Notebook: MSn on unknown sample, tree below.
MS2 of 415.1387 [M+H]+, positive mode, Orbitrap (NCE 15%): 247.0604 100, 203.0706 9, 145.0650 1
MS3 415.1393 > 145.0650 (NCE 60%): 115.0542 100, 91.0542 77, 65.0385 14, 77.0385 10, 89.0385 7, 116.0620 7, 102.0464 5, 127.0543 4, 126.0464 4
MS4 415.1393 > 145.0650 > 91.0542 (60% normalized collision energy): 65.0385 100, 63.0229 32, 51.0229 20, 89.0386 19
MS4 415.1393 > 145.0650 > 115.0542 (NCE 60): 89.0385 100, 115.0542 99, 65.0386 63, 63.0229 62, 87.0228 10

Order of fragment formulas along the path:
C22H23O8+ -(C12H14O7)-> C10H9O+ -(C3H2O)-> C7H7+
C22H23O8+ -(C12H14O7)-> C10H9O+ -(CH2O)-> C9H7+
Formula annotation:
C22H22O8
Natural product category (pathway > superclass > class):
Shikimates and Phenylpropanoids / Lignans / Arylnaphthalene and aryltetralin lignans
Which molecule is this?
beta-Peltatin
Structure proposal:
COc1cc(C2c3cc4c(c(O)c3CC3COC(=O)C32)OCO4)cc(OC)c1OC
Which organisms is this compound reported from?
Podophyllum peltatum, Sinopodophyllum hexandrum, Linum flavum and 29 more
